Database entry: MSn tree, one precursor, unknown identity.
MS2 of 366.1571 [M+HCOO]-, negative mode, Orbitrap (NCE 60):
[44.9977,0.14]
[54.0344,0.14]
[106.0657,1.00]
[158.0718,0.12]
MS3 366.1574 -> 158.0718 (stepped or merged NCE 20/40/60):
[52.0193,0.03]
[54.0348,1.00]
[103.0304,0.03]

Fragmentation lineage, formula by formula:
C19H20N5O3- -(C10H12N2O3)-> C9H8N3-
{"formula": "C18H19N5O", "smiles": "c1(-c2ccncc2)cc(CNC(=O)Nc2ccccc2C)n(C)n1"}
